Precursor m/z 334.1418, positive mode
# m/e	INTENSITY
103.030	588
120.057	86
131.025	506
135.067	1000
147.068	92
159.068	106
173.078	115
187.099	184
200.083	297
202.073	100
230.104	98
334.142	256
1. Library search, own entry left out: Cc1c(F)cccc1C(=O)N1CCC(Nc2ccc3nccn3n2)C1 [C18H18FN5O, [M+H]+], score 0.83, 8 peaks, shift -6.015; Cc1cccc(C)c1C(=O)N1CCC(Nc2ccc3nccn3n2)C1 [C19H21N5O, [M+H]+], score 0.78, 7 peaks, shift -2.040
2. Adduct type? [M+H]+
3. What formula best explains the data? C17H15N7O
4. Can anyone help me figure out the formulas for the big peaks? 135.067 C6H7N4+, 131.025 C7H3N2O+, 103.030 C6H3N2+
5. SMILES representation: N#Cc1ccc(C(=O)N2CCC(Nc3ccc4nccn4n3)C2)nc1
6. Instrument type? Bruker timsTOF Pro 2
7. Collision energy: 40 eV
8. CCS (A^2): 187.7
